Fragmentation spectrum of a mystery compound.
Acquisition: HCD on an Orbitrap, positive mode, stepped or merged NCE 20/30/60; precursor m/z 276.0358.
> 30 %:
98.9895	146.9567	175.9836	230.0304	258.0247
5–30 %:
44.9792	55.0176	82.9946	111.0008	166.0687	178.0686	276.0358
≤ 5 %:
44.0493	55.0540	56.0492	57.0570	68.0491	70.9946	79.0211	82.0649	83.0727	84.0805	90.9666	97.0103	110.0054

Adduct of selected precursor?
[M+H]+
Which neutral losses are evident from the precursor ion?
H2O (water) to 258.0247, CH2O2 (formic acid (or H2O + CO)) to 230.0304
Based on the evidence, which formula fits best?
C10H13NO4S2
SMILES:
s1cccc1S(=O)(=O)N1CCCC(C(=O)O)C1
